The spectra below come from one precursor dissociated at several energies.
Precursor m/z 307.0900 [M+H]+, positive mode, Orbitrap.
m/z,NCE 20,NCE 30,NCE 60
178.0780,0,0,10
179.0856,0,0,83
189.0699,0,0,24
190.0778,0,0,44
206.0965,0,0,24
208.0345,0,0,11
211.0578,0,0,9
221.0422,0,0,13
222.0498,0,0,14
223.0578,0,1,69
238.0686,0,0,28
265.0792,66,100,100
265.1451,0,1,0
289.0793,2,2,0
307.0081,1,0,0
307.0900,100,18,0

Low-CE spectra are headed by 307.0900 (C18H15N2OS+); high-CE spectra are headed by 265.0792 (C16H13N2S+).
Fragments: 265.0792 C16H13N2S+
Formula: C18H14N2OS
Smiles: CC(=O)Nc1nc(-c2ccc3c(c2)Cc2ccccc2-3)cs1
